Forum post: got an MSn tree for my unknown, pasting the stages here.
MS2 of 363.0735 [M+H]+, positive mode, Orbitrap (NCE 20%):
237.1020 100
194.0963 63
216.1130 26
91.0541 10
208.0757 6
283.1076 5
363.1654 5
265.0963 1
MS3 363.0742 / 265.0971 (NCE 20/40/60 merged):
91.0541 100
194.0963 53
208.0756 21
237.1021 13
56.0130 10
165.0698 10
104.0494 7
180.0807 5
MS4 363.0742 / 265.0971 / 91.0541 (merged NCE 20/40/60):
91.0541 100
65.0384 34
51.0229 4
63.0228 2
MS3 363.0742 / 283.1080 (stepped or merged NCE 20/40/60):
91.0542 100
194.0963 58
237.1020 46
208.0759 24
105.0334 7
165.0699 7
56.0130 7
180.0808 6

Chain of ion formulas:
C16H16N2O6P+, minus H3O4P gives C16H13N2O2+, minus C9H6N2O2 gives C7H7+
C16H16N2O6P+, minus HO3P gives C16H15N2O3+
1. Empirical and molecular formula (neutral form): C16H15N2O6P
2. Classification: Diphenylmethanes
3. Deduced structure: O=C1NC(c2ccccc2)(c2ccccc2)C(=O)N1COP(=O)(O)O
4. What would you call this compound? Fosphenytoin
